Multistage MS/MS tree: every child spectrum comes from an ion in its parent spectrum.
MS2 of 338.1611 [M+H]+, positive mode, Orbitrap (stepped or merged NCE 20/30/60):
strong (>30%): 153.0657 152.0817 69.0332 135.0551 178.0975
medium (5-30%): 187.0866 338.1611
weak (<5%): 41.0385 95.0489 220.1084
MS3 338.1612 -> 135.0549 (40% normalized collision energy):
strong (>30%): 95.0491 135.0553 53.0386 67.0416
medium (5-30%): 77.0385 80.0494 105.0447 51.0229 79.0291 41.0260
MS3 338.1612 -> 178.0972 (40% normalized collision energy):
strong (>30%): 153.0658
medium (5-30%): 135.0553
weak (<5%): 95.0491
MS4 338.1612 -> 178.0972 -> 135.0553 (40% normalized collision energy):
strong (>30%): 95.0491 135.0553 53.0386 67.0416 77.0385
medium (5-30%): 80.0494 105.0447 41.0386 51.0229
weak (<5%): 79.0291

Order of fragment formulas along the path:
C18H20N5O2+ -(C11H13N3O)-> C7H7N2O+
C18H20N5O2+ -(C9H8N2O)-> C9H12N3O+ -(C2H5N)-> C7H7N2O+
Elemental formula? C18H19N5O2
2D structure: CC(Cc1nc(-c2ccccc2)no1)NC(=O)c1n[nH]c2c1CCC2
